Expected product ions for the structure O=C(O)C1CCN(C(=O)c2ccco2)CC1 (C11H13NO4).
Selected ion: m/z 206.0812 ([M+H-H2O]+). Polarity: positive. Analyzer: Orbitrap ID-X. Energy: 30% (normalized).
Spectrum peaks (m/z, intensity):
strong (>30%): 44.0493 160.0752
medium (5-30%): 206.0810 95.0123
weak (<5%): 88.0390
